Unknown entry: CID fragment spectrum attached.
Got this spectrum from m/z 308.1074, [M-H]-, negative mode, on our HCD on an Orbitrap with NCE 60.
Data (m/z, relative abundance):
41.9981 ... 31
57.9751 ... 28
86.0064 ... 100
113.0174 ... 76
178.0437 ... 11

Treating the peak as [M-H]- leaves a neutral of 308.1074 + 1.0073 = 309.1147 Da.
Mass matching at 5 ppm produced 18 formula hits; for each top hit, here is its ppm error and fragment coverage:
C14H19N3O3S -0.1 ppm, 100%
C9H20ClN7OS +2.7 ppm, 95%
C8H20N7O2PS +3.2 ppm, 100%
C11H20FN3O4S -3.8 ppm, 95%
Candidate C14H19N3O3S preferred (-0.1 ppm, RDBE 7); candidates such as C8H20N7O2PS achieve the same coverage only with more heteroatom kinds.
Interpreting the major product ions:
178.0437 C8H8N3S-, loss of C6H10O3
113.0174 C4H5N2S-, loss of C10H13NO3
86.0064 C3H4NS-, loss of C11H14N2O3
41.9981 CNO-, loss of C13H18N2O2S; cyanate
Spectrum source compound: Cc1ncc(NC(=O)C(=O)NC2CC3CC(CO)CC32)s1, C14H19N3O3S.
